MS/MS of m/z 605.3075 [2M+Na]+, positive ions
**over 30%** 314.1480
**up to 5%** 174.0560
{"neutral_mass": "291.1583", "formula": "C15H21N3O3", "name": "1-(3-ethylpyridine-2-carbonyl)-2-(methoxymethyl)pyrrolidine-2-carboxamide", "smiles": "CCc1cccnc1C(=O)N1CCCC1(COC)C(N)=O", "instrument": "Bruker timsTOF Pro 2", "collision_energy": "60 eV", "ccs": "240.7"}
